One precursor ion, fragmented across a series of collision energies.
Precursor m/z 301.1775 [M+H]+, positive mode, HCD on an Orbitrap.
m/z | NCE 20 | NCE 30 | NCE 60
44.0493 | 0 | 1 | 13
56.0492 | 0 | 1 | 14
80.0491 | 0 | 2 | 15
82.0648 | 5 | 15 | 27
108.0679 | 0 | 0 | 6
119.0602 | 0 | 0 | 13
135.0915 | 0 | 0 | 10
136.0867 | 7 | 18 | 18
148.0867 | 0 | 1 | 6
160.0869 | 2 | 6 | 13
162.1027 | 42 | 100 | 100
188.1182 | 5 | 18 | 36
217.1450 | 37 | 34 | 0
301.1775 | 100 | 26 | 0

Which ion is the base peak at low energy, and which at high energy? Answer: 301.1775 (C15H21N6O+) and 162.1027 (C9H12N3+), respectively.
Peak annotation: 217.1450 C12H17N4+, 188.1182 C11H14N3+, 162.1027 C9H12N3+, 160.0869 C9H10N3+, 136.0867 C7H10N3+, 119.0602 C7H7N2+, 82.0648 C5H8N+, 80.0491 C5H6N+. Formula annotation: C15H20N6O. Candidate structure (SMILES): Cc1nc(CN2CCN(c3ccc(C4CC4)nn3)CC2)no1.
